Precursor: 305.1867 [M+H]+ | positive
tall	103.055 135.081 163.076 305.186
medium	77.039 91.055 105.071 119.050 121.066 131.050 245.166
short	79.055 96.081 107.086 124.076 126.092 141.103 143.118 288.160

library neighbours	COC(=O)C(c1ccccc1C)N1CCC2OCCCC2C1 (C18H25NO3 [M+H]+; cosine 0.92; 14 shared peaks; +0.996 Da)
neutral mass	304.1787
formula	C17H24N2O3
fragments	163.076 C10H11O2+, 135.081 C9H11O+, 105.071 C8H9+, 103.055 C8H7+, 91.055 C7H7+
groups	ester; amide; methoxy; tertiary amine; benzene ring; piperidine
smiles	COC(=O)C(c1ccccc1C)N1CCCC(CC(N)=O)C1
instrument	Bruker timsTOF Pro 2
collision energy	stepped 20/40/60 eV
ccs	172.6
